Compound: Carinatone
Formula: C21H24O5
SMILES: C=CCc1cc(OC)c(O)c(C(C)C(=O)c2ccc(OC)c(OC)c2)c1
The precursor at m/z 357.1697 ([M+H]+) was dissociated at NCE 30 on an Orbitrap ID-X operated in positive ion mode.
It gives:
[(159.0807 10) C11H11O+;(165.0548 34) C9H9O3+;(165.0910 13) C10H13O2+;(187.0757 20) C12H11O2+;(191.1071 100) C12H15O2+;(193.0863 20) C11H13O3+;(219.1019 10) C13H15O3+;(298.1207 12) C18H18O4+]
